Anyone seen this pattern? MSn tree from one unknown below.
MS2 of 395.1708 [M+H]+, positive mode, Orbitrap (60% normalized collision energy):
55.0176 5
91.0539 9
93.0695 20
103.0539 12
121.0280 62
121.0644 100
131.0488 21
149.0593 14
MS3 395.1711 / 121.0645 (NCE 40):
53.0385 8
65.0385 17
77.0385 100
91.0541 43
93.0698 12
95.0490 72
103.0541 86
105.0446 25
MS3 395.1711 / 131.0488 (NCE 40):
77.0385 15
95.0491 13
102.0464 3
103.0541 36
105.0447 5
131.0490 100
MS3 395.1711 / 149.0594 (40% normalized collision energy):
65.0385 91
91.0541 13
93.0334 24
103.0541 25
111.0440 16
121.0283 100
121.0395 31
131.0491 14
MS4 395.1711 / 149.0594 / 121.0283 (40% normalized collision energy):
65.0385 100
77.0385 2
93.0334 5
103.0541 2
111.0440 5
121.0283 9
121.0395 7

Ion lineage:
C21H23N4O4+, minus C13H14N4O3 gives C8H9O+
C21H23N4O4+, minus C12H16N4O3 gives C9H7O+
C21H23N4O4+, minus C12H14N4O2 gives C9H9O2+, minus C2H4 gives C7H5O2+
Empirical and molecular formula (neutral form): C21H22N4O4
Enter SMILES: CCOc1ccccc1C(=O)N1CCC(n2c(=O)[nH]c3ncccc3c2=O)CC1
